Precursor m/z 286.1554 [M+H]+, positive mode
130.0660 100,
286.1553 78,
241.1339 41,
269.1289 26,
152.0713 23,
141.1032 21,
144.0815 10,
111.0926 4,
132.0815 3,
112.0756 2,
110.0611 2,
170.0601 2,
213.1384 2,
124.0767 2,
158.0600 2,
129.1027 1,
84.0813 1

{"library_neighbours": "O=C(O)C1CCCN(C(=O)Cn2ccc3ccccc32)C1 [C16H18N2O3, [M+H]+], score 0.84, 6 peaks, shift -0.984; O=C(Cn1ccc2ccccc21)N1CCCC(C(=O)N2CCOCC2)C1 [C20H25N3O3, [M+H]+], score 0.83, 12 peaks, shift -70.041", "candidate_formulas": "C16H19N3O2 (+1.4 ppm), C10H25Cl2N5 (-2.0 ppm), C13H23ClF3N (+3.5 ppm), C11H20ClN7 (+4.4 ppm); 22 CHNOPSFCl formulas within 10 ppm", "formula": "C16H19N3O2", "precursor_ion": "C16H20N3O2+", "fragments": "269.1289 C16H17N2O2+; 241.1339 C15H17N2O+; 152.0713 C8H10NO2+; 141.1032 C7H13N2O+; 130.0660 C9H8N+", "smiles": "NC(=O)C1CCCN(C(=O)Cn2ccc3ccccc32)C1", "instrument": "Bruker timsTOF Pro 2", "collision_energy": "20 eV", "ccs": "164.4"}
